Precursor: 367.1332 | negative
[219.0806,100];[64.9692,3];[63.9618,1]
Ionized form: [M-H]-. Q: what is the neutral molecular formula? C17H24N2O5S. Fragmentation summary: 219.0806 C8H15N2O3S-. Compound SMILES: Cc1cc(S(=O)(=O)N2CCC3OCCN(C)C3C2)cc(C(=O)O)c1C. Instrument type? Bruker timsTOF Pro 2. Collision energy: 40 eV. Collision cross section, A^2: 195.3.
